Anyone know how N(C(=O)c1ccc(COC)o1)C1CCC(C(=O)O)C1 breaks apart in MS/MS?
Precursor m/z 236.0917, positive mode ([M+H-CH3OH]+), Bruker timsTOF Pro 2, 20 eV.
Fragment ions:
81.0342	75	C5H5O+
124.0400	15	C6H6NO2+
130.0493	2	C5H8NO3+
138.0547	20	C7H8NO2+
190.0848	3	C11H12NO2+
208.0957	46	C11H14NO3+
236.0907	100	C12H14NO4+
